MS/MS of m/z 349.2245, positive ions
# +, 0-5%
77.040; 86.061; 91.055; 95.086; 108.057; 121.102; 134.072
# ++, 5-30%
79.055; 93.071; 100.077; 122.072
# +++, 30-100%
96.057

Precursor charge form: [M+H]+
neutral_monoisotopic_mass: 348.2161
Which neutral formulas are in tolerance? C18H28N4O3 (+3.1 ppm), C15H32N4O3S (-6.6 ppm), C13H28F4N4O2 (+6.8 ppm), C15H29F5N2O (-8.0 ppm), C15H30ClFN6 (-9.3 ppm); 20 CHNOPSFCl formulas within 10 ppm
Chemical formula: C18H28N4O3
Formula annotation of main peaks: 122.072 C6H8N3+; 100.077 C5H10NO+; 96.057 C4H6N3+; 93.071 C7H9+; 79.055 C6H7+
Substructures: amide, morpholine, pyrazole
Any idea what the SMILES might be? O=C(CCC1CCCCC1)Nc1ccn(CC(=O)N2CCOCC2)n1
Instrument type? Bruker timsTOF Pro 2
Collision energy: 60 eV
Collision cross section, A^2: 198.2
